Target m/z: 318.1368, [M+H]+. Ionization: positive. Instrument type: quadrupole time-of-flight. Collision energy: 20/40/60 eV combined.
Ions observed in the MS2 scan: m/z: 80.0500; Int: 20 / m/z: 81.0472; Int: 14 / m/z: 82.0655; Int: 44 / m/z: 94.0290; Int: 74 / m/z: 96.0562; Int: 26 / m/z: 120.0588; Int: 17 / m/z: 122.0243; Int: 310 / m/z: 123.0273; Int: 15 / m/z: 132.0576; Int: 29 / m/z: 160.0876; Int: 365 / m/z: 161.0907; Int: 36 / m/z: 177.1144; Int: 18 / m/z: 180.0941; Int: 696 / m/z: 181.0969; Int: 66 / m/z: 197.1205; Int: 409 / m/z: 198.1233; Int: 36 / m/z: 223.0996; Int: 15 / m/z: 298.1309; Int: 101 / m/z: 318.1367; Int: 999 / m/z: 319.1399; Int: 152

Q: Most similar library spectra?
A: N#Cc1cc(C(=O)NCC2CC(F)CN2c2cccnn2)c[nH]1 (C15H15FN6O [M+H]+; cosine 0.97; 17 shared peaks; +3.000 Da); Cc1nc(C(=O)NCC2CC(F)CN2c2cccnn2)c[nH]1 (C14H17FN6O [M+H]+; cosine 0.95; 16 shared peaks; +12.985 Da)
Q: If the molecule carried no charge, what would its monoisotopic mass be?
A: 317.1288
Q: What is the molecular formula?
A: C15H16FN5O2
Q: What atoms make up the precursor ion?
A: C15H17FN5O2+
Q: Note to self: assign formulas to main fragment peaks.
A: 298.1309 C15H16N5O2+; 197.1205 C9H14FN4+; 180.0941 C9H11FN3+; 122.0243 C6H4NO2+; 94.0290 C5H4NO+; 82.0655 C5H8N+
Q: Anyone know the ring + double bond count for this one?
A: 10
Q: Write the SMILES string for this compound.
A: O=C(NCC1CC(F)CN1c1cccnn1)c1ccc(O)nc1
